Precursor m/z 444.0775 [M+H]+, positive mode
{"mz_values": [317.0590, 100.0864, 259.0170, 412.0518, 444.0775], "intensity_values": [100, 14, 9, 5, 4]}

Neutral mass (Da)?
443.0707
Candidate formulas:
C21H18ClN3O4S (-1.0 ppm), C21H11FN7O2P (+1.4 ppm), C17H16F2N3O7P (+1.9 ppm), C25H10ClN7 (+3.6 ppm), C18H17F3N3O3PS (+4.9 ppm); 158 CHNOPSFCl formulas within 5 ppm
Empirical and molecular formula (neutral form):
C21H18ClN3O4S
Can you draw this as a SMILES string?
COCCn1c(SCC(=O)Nc2ccccc2Cl)nc2c(oc3ccccc32)c1=O
Instrument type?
Orbitrap ID-X
Which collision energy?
NCE 20%
